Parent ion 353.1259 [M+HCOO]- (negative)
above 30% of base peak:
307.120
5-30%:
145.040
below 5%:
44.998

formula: C17H16N4O2
fragments: 307.120 C17H15N4O2-, 145.040 C8H5N2O-
neutral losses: CH2O2 (formic acid from the adduct) to 307.120
rdbe: 12
smiles: O=C(NCCCn1cnc2ccccc2c1=O)c1ccncc1
instrument: Orbitrap ID-X
collision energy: NCE 15
